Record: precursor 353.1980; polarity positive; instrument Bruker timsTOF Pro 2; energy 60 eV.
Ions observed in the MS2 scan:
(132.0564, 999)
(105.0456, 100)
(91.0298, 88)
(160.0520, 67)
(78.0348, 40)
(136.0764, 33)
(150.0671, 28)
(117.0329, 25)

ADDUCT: [M+H]+
FORMULA: C20H24N4O2
SMILES: COc1ccc(N(CCC(C)C)C(=O)c2ccnc3c2ncn3C)cc1
